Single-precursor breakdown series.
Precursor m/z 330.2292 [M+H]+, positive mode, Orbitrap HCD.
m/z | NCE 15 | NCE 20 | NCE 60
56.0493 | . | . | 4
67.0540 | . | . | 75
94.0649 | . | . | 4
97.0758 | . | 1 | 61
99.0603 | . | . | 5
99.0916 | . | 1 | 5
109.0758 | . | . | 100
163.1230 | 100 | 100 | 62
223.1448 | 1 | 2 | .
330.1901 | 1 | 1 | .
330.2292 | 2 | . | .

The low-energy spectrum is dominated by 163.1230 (C10H15N2+), the high-energy spectrum by 109.0758 (C6H9N2+).
FRAGMENTS: 163.1230 C10H15N2+; 109.0758 C6H9N2+; 97.0758 C5H9N2+; 67.0540 C5H7+
FORMULA: C18H27N5O
SMILES: Cc1noc(C2CCN(Cc3cn(C)nc3C3CCCC3)CC2)n1
